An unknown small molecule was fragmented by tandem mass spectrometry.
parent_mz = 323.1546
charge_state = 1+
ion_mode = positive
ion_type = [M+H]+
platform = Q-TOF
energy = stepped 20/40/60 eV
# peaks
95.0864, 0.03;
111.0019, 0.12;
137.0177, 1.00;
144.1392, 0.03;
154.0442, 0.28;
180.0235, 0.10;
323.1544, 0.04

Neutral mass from [M+H]+: 323.1546 - 1.0073 = 322.1473 Da.
Of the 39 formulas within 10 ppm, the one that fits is C15H22N4O2S (+3.0 ppm, RDBE 7).
Subformula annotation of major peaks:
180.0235 C7H6N3OS+, loss of C8H17NO
154.0442 C6H8N3S+, loss of C9H15NO2
137.0177 C6H5N2S+, loss of C9H18N2O2
Substructure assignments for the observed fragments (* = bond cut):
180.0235 *C(=O)NCc1cn2ccsc2n1
154.0442 *NCc1cn2ccsc2n1
137.0177 *Cc1cn2ccsc2n1
With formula C15H22N4O2S, the structure that explains the spectrum is COCCC1(CNC(=O)NCc2cn3ccsc3n2)CCC1.
